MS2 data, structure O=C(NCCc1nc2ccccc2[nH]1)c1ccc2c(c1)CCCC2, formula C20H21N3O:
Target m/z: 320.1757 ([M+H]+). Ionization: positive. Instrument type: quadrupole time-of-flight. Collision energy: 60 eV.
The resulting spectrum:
large (30-100%) | 91.054 [C7H7+]; 92.050 [C6H6N+]; 131.086 [C10H11+]; 145.077 [C9H9N2+]; 159.081 [C11H11O+]
medium (5-30%) | 115.054 [C9H7+]; 116.062 [C9H8+]; 129.070 [C10H9+]
small (0-5%) | 65.039; 103.054 [C8H7+]; 119.061 [C7H7N2+]; 128.062 [C10H8+]
CCS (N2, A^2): 185.3
